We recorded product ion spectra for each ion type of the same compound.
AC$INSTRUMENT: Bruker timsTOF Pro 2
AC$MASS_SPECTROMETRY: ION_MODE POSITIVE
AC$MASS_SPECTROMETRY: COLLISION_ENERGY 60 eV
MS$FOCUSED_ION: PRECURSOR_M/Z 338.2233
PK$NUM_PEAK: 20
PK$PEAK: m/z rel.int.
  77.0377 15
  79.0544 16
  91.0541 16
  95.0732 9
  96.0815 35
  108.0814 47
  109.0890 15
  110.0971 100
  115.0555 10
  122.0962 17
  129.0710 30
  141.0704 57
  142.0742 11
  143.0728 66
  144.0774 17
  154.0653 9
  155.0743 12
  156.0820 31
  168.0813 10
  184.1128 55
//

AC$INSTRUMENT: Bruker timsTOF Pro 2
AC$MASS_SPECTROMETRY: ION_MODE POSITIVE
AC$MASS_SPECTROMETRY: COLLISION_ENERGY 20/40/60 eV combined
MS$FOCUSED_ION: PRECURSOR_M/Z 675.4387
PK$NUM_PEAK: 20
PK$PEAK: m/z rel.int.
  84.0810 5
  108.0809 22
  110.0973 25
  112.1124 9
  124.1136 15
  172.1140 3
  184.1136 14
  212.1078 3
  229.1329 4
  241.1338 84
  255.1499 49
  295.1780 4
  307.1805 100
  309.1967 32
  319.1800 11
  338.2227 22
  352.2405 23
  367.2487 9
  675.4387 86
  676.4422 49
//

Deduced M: 337.2160 from 338.2233 as [M+H]+, 337.2157 from 675.4387 as [2M+H]+.
What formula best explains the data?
C21H27N3O
Which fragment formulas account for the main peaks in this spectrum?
from the [2M+H]+ precursor, 309.1967 C20H25N2O+; 307.1805 C20H23N2O+; 255.1499 C16H19N2O+; 241.1338 C15H17N2O+; 110.0973 C7H12N+
SMILES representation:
CCN(C(=O)CN1CCC2(CCN2)CC1)c1cccc2ccccc12
Record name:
2-{1,7-diazaspiro[3.5]nonan-7-yl}-N-ethyl-N-(naphthalen-1-yl)acetamide
